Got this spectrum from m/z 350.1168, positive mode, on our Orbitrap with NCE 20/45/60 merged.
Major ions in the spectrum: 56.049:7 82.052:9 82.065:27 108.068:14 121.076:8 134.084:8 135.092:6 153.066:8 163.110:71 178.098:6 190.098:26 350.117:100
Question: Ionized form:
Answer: [M+H]+
Question: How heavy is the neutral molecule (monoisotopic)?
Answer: 349.1096
Question: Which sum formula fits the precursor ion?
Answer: C16H20N3O4S+
Question: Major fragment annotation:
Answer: 190.098 C10H12N3O+, 163.110 C9H13N3+, 108.068 C6H8N2+, 82.065 C5H8N+, 82.052 C4H6N2+
Question: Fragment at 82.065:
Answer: C5H8N+
Question: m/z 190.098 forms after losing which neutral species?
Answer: C6H8O3S
Question: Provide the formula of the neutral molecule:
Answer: C16H19N3O4S
Question: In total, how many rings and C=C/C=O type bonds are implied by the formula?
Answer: 9
Question: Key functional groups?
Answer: carboxylic acid; sulfonamide; benzene ring; piperidine; imidazole
Question: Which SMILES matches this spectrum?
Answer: Cc1[nH]c(C2CCN(S(=O)(=O)c3ccccc3)CC2)nc1C(=O)O
